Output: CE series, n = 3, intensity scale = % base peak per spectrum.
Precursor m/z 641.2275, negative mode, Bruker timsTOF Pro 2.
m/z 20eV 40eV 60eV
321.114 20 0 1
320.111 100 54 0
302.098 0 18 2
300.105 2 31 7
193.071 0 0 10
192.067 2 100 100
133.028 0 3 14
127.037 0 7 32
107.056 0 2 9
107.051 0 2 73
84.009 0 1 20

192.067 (C10H10NO3-) becomes the base peak at high energy, while 320.111 (C17H16F2NO3-) holds that role at low energy.
Precursor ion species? [2M-H]-. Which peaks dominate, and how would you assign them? 320.111 C17H16F2NO3-, 192.067 C10H10NO3-, 127.037 C7H5F2-, 107.051 C7H7O-, 84.009 C3H2NO2-. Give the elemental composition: C17H17F2NO3. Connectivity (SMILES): O=C(Cc1cccc(O)c1)NCC(O)Cc1ccc(F)cc1F. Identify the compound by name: N-[3-(2,4-difluorophenyl)-2-hydroxypropyl]-2-(3-hydroxyphenyl)acetamide.
